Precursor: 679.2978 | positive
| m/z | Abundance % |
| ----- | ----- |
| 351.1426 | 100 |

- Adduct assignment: [2M+Na]+
- Calc. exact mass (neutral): 328.1535
- What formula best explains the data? C17H20N4O3
- Which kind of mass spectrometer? Bruker timsTOF Pro 2
- Collision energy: 40 eV
- CCS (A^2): 248.2
